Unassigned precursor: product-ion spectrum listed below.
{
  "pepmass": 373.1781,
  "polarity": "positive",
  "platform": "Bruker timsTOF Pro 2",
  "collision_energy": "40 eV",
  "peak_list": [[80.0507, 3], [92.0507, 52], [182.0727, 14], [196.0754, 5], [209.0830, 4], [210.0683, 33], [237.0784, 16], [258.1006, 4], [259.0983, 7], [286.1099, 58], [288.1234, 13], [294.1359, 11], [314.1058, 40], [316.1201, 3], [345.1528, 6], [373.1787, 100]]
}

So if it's [M+H]+, the molecule itself is 373.1781 - 1.0073 = 372.1708 Da.
Neutral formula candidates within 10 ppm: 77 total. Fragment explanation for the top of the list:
C19H25N4O2P -1.9 ppm, 91%
C20H25ClN4O -2.3 ppm, 85%
C21H20N6O +2.6 ppm, 96%
The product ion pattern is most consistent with C21H20N6O (mass error +2.6 ppm, RDBE 15).
With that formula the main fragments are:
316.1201 C18H14N5O+, loss of C3H7N
314.1058 C18H12N5O+, loss of C3H9N
294.1359 C16H16N5O+, loss of C5H5N
288.1234 C17H14N5+, loss of C4H7NO
286.1099 C17H12N5+, loss of C4H9NO
237.0784 C13H9N4O+, loss of C8H12N2
209.0830 C12H9N4+, loss of C9H12N2O
92.0507 C6H6N+, loss of C15H15N5O
Substructure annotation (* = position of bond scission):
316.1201 *C(=O)c1cc(-c2cccnc2)nc2c1cnn2Cc1cccnc1
314.1058 *C(=O)c1cc(-c2cccnc2)nc2c1cnn2Cc1cccnc1
288.1234 *c1cc(-c2cccnc2)nc2c1cnn2Cc1cccnc1
286.1099 *c1cc(-c2cccnc2)nc2c1cnn2Cc1cccnc1
The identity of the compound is C(=O)(c1cc(-c2cccnc2)nc2c1cnn2Cc1cccnc1)N(C)CC, formula C21H20N6O.
